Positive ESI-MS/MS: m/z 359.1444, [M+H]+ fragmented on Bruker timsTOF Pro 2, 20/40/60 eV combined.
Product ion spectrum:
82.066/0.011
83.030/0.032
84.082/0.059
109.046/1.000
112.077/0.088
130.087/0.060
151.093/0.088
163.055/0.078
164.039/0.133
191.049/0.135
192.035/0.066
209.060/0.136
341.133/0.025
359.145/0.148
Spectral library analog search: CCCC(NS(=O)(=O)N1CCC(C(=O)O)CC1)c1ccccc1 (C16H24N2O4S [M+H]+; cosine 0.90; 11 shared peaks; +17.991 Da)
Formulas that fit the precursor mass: C16H20F6O2 (+1.0 ppm), C16H23FN2O4S (+2.4 ppm), C11H24ClFN6O2S (+4.8 ppm), C14H23N4O5P (-9.7 ppm); 92 CHNOPSFCl formulas within 10 ppm
Identify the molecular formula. C16H23FN2O4S
Characteristic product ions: 109.046 = fluorobenzyl, 84.082 = tetrahydropyridinium (piperidine type)
Annotation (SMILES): CCC(Cc1ccc(F)cc1)NS(=O)(=O)N1CCC(C(=O)O)CC1
